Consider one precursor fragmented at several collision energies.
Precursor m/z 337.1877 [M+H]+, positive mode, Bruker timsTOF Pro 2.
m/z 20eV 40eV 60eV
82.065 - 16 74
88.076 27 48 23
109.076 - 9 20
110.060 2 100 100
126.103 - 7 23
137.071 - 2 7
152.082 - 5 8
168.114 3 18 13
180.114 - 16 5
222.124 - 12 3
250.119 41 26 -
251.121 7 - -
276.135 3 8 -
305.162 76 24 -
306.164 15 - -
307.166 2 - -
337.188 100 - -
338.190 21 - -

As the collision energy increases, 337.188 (C16H25N4O4+) gives way to 110.060 (C6H8NO+) as the dominant ion.
Question: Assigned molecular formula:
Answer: C16H24N4O4
Question: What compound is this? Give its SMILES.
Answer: COCCN1CC(C(=O)N2CCC(c3noc(C)n3)CC2)CC1=O
Question: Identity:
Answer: 1-(2-methoxyethyl)-4-[4-(5-methyl-1,2,4-oxadiazol-3-yl)piperidine-1-carbonyl]pyrrolidin-2-one
